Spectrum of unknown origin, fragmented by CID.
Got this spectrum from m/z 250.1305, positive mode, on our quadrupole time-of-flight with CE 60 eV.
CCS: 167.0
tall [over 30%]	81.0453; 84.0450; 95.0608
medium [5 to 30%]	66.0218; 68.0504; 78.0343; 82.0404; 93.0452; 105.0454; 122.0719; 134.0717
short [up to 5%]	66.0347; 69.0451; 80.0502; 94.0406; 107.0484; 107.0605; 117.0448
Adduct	[M+H]+
Neutral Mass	249.1226
Formula	C11H15N5O2
Smiles	CNc1nc(C)cc(C(=O)NC2CNC(=O)C2)n1
